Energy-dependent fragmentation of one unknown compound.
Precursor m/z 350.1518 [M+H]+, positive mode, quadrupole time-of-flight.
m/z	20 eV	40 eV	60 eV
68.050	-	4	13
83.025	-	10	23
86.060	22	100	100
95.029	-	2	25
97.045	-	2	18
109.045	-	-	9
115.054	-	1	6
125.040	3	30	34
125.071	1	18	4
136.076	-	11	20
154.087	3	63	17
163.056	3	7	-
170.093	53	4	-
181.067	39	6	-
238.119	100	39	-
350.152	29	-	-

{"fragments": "181.067 C10H10FO2+, 170.093 C7H12N3O2+, 136.076 C8H10NO+, 125.071 C6H9N2O+, 125.040 C7H6FO+, 97.045 C6H6F+, 95.029 C6H4F+, 86.060 C4H8NO+", "formula": "C17H20FN3O4", "smiles": "Cc1noc(C2CC(O)CN2C(=O)CCCOc2ccc(F)cc2)n1"}
